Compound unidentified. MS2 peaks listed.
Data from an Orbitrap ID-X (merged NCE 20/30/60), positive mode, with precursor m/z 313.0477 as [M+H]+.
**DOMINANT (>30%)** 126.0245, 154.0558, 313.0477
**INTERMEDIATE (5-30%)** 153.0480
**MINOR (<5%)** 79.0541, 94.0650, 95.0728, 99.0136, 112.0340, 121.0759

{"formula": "C13H13FN2O2S2", "smiles": "O=S(=O)(Nc1nc2c(s1)CCCC2)c1ccc(F)cc1"}
